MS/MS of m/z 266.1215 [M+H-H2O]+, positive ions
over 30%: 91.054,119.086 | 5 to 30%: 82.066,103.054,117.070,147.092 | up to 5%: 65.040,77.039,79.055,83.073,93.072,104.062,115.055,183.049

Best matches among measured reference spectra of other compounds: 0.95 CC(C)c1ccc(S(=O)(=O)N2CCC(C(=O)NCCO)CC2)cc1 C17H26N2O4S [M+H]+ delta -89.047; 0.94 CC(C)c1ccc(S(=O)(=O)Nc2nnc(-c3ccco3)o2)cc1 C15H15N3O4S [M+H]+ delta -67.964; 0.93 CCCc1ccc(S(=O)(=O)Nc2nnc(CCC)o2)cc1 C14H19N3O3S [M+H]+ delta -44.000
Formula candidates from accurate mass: C11H22FNO4S (-2.0 ppm), C14H21NO3S (+2.0 ppm), C10H20F2N3O2P (-4.7 ppm), C12H18FN5S (-6.7 ppm); 19 CHNOPSFCl formulas within 10 ppm
Anyone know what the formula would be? C14H21NO3S
Peak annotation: 119.086 C9H11+, 117.070 C9H9+, 91.054 C7H7+
What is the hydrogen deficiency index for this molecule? 5
Structure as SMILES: CCCc1ccc(S(=O)(=O)N2CCC(O)CC2)cc1
Instrument: Bruker timsTOF Pro 2
CE: 40 eV
Collision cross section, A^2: 159.3
